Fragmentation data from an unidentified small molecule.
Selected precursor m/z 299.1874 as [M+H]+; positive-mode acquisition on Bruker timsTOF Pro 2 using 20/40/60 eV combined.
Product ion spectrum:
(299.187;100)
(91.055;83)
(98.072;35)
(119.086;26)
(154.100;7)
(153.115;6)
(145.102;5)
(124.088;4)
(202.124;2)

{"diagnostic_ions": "91.055 = benzyl/tropylium", "formula": "C17H22N4O", "groups": "amide; benzene ring", "smiles": "CCC(C(=O)N1CC(n2nc(C)nc2C)C1)c1ccccc1", "name": "1-[3-(3,5-dimethyl-1H-1,2,4-triazol-1-yl)azetidin-1-yl]-2-phenylbutan-1-one"}
